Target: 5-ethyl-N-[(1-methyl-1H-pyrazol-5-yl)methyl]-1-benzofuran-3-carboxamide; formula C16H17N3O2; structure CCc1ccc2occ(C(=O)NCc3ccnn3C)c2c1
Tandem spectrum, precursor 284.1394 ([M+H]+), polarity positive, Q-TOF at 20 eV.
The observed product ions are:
HIGH (>30%)	95.0610 [C5H7N2+] 173.0602 [C11H9O2+] 284.1401 [C16H18N3O2+]
MID (5-30%)	83.0611 [C4H7N2+]
CCS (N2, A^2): 175.4
